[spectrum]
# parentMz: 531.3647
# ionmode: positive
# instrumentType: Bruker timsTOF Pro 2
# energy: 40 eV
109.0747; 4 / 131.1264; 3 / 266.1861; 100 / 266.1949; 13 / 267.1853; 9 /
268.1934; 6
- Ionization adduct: [2M+H]+
- Monoisotopic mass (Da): 265.1790
- Give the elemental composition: C14H23N3O2
- Notes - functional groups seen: amide; morpholine; pyrazole
- Give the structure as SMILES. O1CCN(C(=O)Cc2c(C)n[nH]c2C)CC1C(C)C
- Compound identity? 2-(3,5-dimethyl-1H-pyrazol-4-yl)-1-[2-(propan-2-yl)morpholin-4-yl]ethan-1-one
